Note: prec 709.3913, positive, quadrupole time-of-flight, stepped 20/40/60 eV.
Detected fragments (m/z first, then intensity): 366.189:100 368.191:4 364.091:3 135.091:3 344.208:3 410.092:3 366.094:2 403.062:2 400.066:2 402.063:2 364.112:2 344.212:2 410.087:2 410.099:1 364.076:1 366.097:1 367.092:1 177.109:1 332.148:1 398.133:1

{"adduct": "[2M+Na]+", "neutral_mass": "343.2008", "precursor_ion": "C36H50N10NaO4+", "fragments": "366.189 C18H25N5NaO2+", "formula": "C18H25N5O2", "rdbe": "9", "groups": "amide; tertiary amine; nitrile; pyridine; morpholine; pyrrolidine", "smiles": "N#Cc1cccnc1NCC1CCN(CCC(=O)N2CCOCC2)C1", "name": "2-[({1-[3-(morpholin-4-yl)-3-oxopropyl]pyrrolidin-3-yl}methyl)amino]pyridine-3-carbonitrile"}
